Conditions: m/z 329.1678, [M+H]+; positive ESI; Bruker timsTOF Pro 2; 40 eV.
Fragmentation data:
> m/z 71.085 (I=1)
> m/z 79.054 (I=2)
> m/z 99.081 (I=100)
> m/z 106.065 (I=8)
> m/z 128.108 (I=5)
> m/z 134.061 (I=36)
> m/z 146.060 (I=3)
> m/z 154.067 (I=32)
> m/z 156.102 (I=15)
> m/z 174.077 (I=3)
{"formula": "C16H22F2N2O3", "smiles": "Cc1cccc(OC(F)F)c1NC(=O)CNC(=O)CC(C)(C)C"}
